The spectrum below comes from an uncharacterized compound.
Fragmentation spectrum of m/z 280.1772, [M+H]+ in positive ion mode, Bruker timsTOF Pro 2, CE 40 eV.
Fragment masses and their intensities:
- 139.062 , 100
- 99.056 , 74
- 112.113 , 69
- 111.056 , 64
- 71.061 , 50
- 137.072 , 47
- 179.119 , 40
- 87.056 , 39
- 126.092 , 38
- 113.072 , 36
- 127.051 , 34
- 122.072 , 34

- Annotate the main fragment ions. 139.062 C5H7N4O+, 112.113 C7H14N+, 111.056 C5H7N2O+, 99.056 C4H7N2O+, 71.061 C3H7N2+
- what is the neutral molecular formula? C13H21N5O2
- What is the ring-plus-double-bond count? 6
- Moieties: amide; lactam; piperazine
- Top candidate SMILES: CCn1nncc1C(=O)N1CCNC(=O)C1CC(C)C
